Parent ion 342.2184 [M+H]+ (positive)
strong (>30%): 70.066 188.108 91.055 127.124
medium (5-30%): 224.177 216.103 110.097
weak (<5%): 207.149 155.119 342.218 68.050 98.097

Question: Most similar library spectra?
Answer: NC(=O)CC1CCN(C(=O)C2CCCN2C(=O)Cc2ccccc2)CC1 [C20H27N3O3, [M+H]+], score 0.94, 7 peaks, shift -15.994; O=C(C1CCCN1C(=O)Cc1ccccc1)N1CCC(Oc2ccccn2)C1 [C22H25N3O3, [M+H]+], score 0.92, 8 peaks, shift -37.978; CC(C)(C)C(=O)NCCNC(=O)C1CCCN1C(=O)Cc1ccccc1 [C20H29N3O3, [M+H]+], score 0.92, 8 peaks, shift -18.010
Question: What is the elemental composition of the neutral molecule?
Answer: C20H27N3O2
Question: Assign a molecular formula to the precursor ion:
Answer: C20H28N3O2+
Question: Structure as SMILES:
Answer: O=C(C1CCCN1C(=O)Cc1ccccc1)N1CCC2(CCCN2)C1
Question: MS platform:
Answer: Bruker timsTOF Pro 2
Question: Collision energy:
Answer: 40 eV
Question: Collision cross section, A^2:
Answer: 175.4
